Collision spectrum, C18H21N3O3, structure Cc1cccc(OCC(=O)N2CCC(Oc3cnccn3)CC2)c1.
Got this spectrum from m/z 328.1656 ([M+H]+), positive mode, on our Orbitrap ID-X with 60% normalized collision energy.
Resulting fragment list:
+++, over 30%: 82.065 [C5H8N+],83.073 [C5H9N+],84.080 [C5H10N+],91.054 [C7H7+],93.069 [C7H9+],96.080 [C6H10N+],109.064 [C7H9O+],121.064 [C8H9O+]
++, 5 to 30%: 42.034 [C2H4N+],56.049 [C3H6N+],67.054 [C5H7+],68.049 [C4H6N+],95.049 [C6H7O+],97.039 [C4H5N2O+],119.060 [C7H7N2+],125.083 [C7H11NO+]
